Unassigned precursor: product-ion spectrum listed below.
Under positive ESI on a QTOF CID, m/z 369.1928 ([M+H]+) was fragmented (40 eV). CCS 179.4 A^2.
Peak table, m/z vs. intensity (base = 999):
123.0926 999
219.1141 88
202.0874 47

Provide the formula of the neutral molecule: C20H24N4O3
Translate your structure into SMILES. Cc1n[nH]c(C)c1C(C)C(=O)N1CCc2c(cccc2N2CCOC2=O)C1
